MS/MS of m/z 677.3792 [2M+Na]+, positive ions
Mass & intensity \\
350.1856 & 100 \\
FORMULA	C19H25N3O2
RDBE	9
INSTRUMENT	Bruker timsTOF Pro 2
COLLISION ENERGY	60 eV
CCS	248.2
